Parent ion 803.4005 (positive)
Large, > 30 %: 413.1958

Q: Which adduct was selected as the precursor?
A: [2M+Na]+
Q: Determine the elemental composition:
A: C23H26N4O2
Q: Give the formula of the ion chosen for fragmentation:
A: C46H52N8NaO4+
Q: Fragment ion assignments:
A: 413.1958 C23H26N4NaO2+
Q: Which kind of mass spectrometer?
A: Bruker timsTOF Pro 2
Q: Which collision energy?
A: 20 eV
Q: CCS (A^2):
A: 284.9
